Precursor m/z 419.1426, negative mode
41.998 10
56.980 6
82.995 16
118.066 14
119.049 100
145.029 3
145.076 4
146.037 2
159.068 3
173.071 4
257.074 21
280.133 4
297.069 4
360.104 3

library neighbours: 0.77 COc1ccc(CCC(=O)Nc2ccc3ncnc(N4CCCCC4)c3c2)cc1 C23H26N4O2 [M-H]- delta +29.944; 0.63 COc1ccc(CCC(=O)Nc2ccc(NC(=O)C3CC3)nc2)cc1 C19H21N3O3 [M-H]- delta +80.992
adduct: [M-H]-
neutral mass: 420.1508
candidate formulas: C21H22F2N2O5 (+0.5 ppm), C12H25FN4O11 (-1.2 ppm), C24H24N2O3S (-2.1 ppm), C13H29N2O11P (-2.4 ppm), C22H23F3N2OS (+3.7 ppm); 96 CHNOPSFCl formulas within 5 ppm
formula: C24H24N2O3S
diagnostic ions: 41.998 = cyanate
smiles: COc1ccc(CCC(=O)Nc2ccc3c(c2)CN(C(=O)c2cccs2)CC3)cc1
instrument: Orbitrap ID-X
collision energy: 60% (normalized)
